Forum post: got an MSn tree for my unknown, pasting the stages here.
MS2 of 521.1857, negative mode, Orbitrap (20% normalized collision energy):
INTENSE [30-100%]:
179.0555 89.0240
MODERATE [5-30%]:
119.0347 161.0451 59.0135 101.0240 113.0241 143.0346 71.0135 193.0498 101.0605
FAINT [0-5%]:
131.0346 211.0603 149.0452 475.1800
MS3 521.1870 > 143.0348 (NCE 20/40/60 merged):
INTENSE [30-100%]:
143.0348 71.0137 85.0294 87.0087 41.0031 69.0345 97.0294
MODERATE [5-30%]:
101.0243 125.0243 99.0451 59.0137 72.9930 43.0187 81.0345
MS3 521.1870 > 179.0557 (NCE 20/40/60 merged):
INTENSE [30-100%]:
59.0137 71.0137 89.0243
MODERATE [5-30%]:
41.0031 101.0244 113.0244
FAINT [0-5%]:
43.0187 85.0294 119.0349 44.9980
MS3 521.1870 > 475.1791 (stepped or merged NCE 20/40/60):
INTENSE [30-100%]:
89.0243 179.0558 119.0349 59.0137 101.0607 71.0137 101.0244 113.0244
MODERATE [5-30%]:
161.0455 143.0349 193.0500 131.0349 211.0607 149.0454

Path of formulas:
C22H33O14- -(C16H26O10)-> C6H7O4-
C22H33O14- -(C16H22O8)-> C6H11O6-
C22H33O14- -(CH2O2)-> C21H31O12-
ADDUCT: [M+HCOO]-
FORMULA: C21H32O12
NP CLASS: Terpenoids / Monoterpenoids
SMILES: CC(C)CC(=O)OC1OC=C(COC2OC(CO)C(O)C(O)C2O)C2C3OC3C(O)(CO)C12
NAME: Kanokoside A
